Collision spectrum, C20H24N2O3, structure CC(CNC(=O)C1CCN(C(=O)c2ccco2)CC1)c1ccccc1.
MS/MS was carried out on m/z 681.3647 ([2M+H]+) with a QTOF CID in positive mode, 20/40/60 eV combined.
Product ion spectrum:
84.0803	2
95.0123	3
112.0767	10
119.0882	3
136.1132	5
178.0860	11
206.0810	15
206.0850	7
341.1865	100
Ion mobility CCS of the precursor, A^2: 269.6
